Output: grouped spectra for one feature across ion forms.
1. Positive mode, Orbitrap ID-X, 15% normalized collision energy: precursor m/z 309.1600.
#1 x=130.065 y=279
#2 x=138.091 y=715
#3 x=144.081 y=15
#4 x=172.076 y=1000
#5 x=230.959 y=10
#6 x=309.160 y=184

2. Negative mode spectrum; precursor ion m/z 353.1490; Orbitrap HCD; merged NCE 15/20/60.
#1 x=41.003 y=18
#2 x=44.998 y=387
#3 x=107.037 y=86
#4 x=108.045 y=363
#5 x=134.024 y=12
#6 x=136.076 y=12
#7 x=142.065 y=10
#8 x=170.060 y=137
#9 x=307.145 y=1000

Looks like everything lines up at 308.1527 from 309.1600 as [M+H]+; 308.1508 from 353.1490 as [M+HCOO]- neutral.
Empirical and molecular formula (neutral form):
C19H20N2O2
Peak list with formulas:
from the [M+HCOO]- precursor, 170.060 C11H8NO-, 108.045 C6H6NO-, 107.037 C6H5NO-
What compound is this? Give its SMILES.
CCOc1ccccc1NC(=O)CCc1cccc2[nH]ccc12
Compound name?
N-(2-ETHOXYPHENYL)-3-(1H-INDOL-4-YL)PROPANAMIDE
